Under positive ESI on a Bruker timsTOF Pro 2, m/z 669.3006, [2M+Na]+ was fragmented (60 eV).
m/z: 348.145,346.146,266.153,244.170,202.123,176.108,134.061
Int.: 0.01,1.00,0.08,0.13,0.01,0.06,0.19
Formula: C17H25NO3S
Smiles: CC(C)N(C(=O)CC1(CS(C)(=O)=O)CC1)c1ccccc1C
